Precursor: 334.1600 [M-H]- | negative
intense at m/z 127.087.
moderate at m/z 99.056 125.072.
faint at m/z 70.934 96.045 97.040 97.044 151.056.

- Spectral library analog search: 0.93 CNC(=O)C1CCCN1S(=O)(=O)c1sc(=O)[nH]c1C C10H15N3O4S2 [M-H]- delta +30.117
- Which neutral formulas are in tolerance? C25H21N (-0.4 ppm), C17H25N3O2S (+1.6 ppm), C14H29N3O2S2 (-8.5 ppm); 36 CHNOPSFCl formulas within 10 ppm
- Top-ranked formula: C17H25N3O2S
- Top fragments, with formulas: 127.087 C6H11N2O-; 125.072 C6H9N2O-; 99.056 C4H7N2O-
- Structure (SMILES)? CNC(=O)C1CCCN1C(=O)NCc1cc2c(s1)CCCCC2
- Instrument: Bruker timsTOF Pro 2
- Collision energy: 40 eV
- CCS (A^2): 189.1
